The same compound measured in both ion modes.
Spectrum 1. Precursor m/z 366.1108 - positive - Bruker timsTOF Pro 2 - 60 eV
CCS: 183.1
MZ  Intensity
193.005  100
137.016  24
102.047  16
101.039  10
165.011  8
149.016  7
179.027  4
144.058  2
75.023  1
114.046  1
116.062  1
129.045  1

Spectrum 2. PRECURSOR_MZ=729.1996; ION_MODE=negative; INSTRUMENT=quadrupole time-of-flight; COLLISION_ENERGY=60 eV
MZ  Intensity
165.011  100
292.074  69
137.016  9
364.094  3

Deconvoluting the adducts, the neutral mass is 365.1035 from 366.1108 as [M+H]+; 365.1034 from 729.1996 as [2M-H]-.
Best-fit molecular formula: C18H20ClNO5. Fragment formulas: from the [2M-H]- precursor, 292.074 C15H15ClNO3-, 165.011 C9H6ClO-, 137.016 C8H6Cl-. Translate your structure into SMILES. Cc1c(C(=O)N(CCC(=O)O)C2CCOCC2)oc2ccc(Cl)cc12.
